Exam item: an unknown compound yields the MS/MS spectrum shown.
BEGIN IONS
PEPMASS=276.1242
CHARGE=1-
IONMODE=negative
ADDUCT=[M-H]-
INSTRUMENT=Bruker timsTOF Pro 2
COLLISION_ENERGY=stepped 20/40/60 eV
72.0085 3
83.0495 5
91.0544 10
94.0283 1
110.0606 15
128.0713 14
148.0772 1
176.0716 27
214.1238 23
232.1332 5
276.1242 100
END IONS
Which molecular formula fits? C15H19NO4. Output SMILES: CC1CCC(C(=O)NCCc2cccc(C(=O)O)c2)O1.
